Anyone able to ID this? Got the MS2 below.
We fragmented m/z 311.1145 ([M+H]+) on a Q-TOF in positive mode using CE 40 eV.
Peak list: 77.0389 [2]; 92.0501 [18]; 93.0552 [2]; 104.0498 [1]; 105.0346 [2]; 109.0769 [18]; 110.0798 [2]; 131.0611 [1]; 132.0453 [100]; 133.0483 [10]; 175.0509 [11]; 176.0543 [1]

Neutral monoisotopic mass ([M+H]+): 311.1145 - 1.0073 = 310.1072 Da
Searched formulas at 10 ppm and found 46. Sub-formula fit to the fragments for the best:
C13H15FN4O4 -1.6 ppm, 99%
C16H14N4O3 +2.0 ppm, 98%
C10H15N8O2P +5.4 ppm, 99%
Tie-break: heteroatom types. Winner C16H14N4O3 (+2.0 ppm, RDBE 12); runner-up C13H15FN4O4 needs more element kinds.
Main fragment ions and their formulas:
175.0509 C9H7N2O2+, loss of C7H8N2O
132.0453 C8H6NO+, loss of C8H9N3O2
109.0769 C6H9N2+, loss of C10H6N2O3
92.0501 C6H6N+, loss of C10H9N3O3
Give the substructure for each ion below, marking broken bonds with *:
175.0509 *Cn1c(=O)[nH]c(=O)c2ccccc21
109.0769 *NCc1ccccn1
92.0501 *Cc1ccccn1
Correct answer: O=C(Cn1c(=O)[nH]c(=O)c2ccccc21)NCc1ccccn1 with formula C16H14N4O3
Isomeric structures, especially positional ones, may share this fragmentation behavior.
